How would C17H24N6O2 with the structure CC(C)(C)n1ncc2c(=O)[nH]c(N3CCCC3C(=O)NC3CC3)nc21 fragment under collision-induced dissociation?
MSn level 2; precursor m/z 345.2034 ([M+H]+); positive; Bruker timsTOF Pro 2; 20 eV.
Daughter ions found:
204.0886 13
232.0836 100
260.1511 34
288.1459 43
289.1419 29
345.2043 11
Ion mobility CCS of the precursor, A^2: 183.8
